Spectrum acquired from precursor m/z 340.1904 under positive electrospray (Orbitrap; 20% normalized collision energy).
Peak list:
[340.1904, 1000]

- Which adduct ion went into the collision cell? [M+H]+
- Which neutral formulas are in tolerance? C21H25NO3 (-0.9 ppm), C13H29N3O5S (+1.0 ppm), C16H34ClNS2 (+3.0 ppm), C14H22FN7O2 (+3.6 ppm), C15H31Cl2N3O (-3.8 ppm); 17 CHNOPSFCl formulas within 5 ppm
- What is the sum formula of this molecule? C21H25NO3
